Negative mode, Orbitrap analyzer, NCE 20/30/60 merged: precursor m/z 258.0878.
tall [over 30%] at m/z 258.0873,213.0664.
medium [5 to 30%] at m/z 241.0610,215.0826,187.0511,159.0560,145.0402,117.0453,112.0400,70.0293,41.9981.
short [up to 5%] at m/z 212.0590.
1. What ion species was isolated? [M-H]-
2. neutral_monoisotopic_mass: 259.0957
3. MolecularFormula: C13H13N3O3
4. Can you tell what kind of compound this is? Isoindolines
5. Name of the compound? Lenalidomide
6. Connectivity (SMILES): Nc1cccc2c1CN(C1CCC(=O)NC1=O)C2=O
